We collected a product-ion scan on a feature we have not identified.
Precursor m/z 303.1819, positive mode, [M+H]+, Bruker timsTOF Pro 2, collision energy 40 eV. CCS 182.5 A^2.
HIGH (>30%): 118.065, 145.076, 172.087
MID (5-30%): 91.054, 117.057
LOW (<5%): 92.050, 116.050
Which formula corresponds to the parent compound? C16H22N4O2. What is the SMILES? CCOC1COCC1NCc1ccc(-n2cncn2)c(C)c1.
